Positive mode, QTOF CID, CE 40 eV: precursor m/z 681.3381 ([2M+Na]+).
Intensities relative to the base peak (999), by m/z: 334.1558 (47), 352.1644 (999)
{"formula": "C18H23N3O3"}
